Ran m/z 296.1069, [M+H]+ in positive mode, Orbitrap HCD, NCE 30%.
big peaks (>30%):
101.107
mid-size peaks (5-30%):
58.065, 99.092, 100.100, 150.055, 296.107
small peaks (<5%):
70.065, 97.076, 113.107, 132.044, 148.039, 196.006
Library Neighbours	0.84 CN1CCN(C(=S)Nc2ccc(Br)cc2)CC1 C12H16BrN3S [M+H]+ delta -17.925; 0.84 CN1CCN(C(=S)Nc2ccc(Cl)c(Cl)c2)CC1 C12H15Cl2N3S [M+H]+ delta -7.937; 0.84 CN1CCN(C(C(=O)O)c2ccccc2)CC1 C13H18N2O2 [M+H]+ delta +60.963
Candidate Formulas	C13H14F5NO (+0.2 ppm), C7H16F3N3O6 (+1.7 ppm), C13H17N3O3S (+1.9 ppm), C10H15F6NO2 (-3.6 ppm); 19 CHNOPSFCl formulas within 5 ppm
Formula	C13H17N3O3S
Smiles	CN1CCN(S(=O)(=O)Cc2noc3ccccc23)CC1
